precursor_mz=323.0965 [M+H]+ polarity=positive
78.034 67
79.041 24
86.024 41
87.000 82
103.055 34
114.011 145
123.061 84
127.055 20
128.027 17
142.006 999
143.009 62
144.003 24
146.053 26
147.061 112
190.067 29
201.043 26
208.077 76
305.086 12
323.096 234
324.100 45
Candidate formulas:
C13H17ClF2N2O3 (-1.1 ppm), C12H18O10 (-2.4 ppm), C16H16ClFN2O2 (+2.5 ppm); 72 CHNOPSFCl formulas within 10 ppm
Suggest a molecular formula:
C16H16ClFN2O2
Any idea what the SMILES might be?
N1(C(=O)c2cc(Cl)cn2C)CC(O)CC1c1cccc(F)c1
Name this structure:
1-(4-chloro-1-methyl-1H-pyrrole-2-carbonyl)-5-(3-fluorophenyl)pyrrolidin-3-ol
Which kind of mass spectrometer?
Bruker timsTOF Pro 2
Which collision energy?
20/40/60 eV combined
Collision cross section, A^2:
239.4
